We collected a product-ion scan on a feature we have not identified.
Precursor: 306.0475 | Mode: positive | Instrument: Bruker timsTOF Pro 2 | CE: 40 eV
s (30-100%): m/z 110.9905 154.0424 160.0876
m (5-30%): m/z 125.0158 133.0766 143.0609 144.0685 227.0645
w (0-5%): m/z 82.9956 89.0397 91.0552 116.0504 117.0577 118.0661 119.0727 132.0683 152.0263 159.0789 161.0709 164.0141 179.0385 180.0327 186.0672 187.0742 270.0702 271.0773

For [M+H]+ the neutral molecule weighs 306.0475 - 1.0073 = 305.0402.
Mass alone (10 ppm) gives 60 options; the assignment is C14H12ClN3OS, error +4.1 ppm, RDBE 10.
Consistent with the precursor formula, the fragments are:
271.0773 C14H13N3OS+, loss of a chlorine radical (Cl)
160.0876 C9H10N3+, loss of C5H3ClOS
154.0424 C8H9ClN+, loss of C6H4N2OS
125.0158 C7H6Cl+, loss of C7H7N3OS; chlorobenzyl
119.0727 C8H9N+, loss of C6H4ClN2OS
118.0661 C8H8N+, loss of C6H5ClN2OS
91.0552 C7H7+, loss of C7H6ClN3OS
The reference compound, Clc1cccc(NCc2noc(-c3cccs3)n2)c1C, has the formula C14H12ClN3OS.
